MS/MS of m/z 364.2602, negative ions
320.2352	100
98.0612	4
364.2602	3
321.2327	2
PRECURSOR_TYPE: [M-H]-
Formulas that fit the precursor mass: C18H37F2N3S (-0.4 ppm), C20H35N3O3 (-1.0 ppm), C13H32FN9O2 (+3.2 ppm), C19H40ClNO3 (-6.0 ppm), C18H32FN7 (-7.8 ppm); 16 CHNOPSFCl formulas within 10 ppm
Empirical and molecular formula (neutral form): C20H35N3O3
What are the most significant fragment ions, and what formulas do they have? 320.2352 C18H30N3O2-; 98.0612 C5H8NO-
What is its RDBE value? 5
In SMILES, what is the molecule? CC(O)C(NC(=O)C1CC1)C(=O)NCC1(N2CCCCC2)CCCCC1
MS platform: Bruker timsTOF Pro 2
Which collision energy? 20 eV
CCS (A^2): 194.7
